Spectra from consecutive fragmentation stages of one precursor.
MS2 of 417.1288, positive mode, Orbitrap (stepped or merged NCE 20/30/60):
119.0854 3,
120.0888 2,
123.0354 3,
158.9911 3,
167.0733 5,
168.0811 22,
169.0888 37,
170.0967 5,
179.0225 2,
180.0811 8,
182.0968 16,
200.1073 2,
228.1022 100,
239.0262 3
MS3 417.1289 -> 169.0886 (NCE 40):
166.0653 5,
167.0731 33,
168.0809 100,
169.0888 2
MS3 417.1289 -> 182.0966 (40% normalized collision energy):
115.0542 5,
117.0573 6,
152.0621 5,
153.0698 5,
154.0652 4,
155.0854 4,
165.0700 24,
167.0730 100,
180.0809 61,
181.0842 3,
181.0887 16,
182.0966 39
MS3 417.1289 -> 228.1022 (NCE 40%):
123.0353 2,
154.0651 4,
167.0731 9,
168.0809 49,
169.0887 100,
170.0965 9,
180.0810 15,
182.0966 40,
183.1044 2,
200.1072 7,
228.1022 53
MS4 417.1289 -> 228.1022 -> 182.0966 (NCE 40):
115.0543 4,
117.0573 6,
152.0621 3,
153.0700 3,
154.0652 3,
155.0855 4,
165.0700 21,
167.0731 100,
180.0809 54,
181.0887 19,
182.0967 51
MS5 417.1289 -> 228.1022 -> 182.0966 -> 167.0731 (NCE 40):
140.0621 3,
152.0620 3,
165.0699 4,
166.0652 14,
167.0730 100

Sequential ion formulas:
C21H22FN2O4S+ -(C8H10FNO4S)-> C13H12N+
C21H22FN2O4S+ -(C7H8FNO2S)-> C14H14NO2+ -(CH2O2)-> C13H12N+ -(CH3)-> C12H9N+
Precursor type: [M+H]+. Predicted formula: C21H21FN2O4S. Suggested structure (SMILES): CN(C1CCc2c(c3ccccc3n2CC(=O)O)C1)S(=O)(=O)c1ccc(F)cc1.
